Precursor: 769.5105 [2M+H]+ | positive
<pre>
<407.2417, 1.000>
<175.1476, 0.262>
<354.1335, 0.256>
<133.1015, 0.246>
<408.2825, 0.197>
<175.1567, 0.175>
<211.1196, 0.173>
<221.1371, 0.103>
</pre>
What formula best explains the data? C22H32N4O2
Contained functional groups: urea; benzene ring; piperidine
Annotation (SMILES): C(NC(=O)N1CCC(c2nc(C)no2)CC1)(c1ccc(CCC)cc1)C(C)C
Instrument: Bruker timsTOF Pro 2
Collision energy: 40 eV
CCS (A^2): 280.9
